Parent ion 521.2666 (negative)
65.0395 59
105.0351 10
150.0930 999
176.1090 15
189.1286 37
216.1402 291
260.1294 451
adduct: [2M-H]-
neutral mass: 261.1365
formula: C15H19NO3
precursor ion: C30H37N2O6-
fragments: 260.1294 C15H18NO3-; 216.1402 C14H18NO-; 150.0930 C9H12NO-
groups: carboxylic acid; amide
smiles: O=C(NC1CC2(C(=O)O)CC12)C1C2C3CCC(C3)C12
instrument: Bruker timsTOF Pro 2
collision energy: 60 eV
ccs: 236.5
